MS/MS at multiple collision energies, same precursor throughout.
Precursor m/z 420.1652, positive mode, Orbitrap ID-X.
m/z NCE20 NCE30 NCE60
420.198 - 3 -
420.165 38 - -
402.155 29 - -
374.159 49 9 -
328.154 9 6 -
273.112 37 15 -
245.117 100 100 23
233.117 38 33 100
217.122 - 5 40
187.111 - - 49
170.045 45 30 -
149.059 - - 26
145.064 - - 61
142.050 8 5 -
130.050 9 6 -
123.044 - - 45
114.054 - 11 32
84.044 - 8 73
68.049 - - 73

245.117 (C15H17O3+) is most intense at low collision energy but is overtaken by 233.117 (C14H17O3+) at high collision energy.
Q: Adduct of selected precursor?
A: [M+H]+
Q: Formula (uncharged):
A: C21H25NO8
Q: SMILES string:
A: CCCCc1cc(=O)oc2c(C)c(OCC(=O)NC(CCC(=O)O)C(=O)O)ccc12
Q: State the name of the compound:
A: EiM07-16978
